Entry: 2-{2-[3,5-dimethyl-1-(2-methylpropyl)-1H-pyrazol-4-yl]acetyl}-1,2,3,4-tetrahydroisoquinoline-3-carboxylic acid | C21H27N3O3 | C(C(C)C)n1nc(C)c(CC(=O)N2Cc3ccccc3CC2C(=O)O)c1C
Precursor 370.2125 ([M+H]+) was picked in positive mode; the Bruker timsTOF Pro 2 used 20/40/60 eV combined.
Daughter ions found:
s (30-100%) at m/z 370.2133; 109.0764.
m (5-30%) at m/z 165.1391; 211.1446; 155.0819; 132.0812; 178.0869; 137.0714.
w (0-5%) at m/z 193.1336; 130.0656; 314.1502; 68.0495.
